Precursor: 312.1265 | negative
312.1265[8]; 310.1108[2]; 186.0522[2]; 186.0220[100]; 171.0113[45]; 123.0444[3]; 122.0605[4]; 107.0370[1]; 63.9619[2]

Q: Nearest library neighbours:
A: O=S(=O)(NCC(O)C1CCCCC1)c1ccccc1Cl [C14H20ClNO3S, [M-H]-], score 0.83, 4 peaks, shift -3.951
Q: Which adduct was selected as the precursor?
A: [M-H]-
Q: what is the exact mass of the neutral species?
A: 313.1348
Q: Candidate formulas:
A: C8H20FN7O3S (+1.7 ppm), C15H23NO4S (-3.2 ppm), C19H15N5 (+3.3 ppm); 16 CHNOPSFCl formulas within 5 ppm
Q: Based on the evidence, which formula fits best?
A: C15H23NO4S
Q: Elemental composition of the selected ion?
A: C15H22NO4S-
Q: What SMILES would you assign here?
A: COc1cccc(S(=O)(=O)NCC(O)C2CCCCC2)c1
Q: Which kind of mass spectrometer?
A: Orbitrap ID-X
Q: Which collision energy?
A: NCE 45
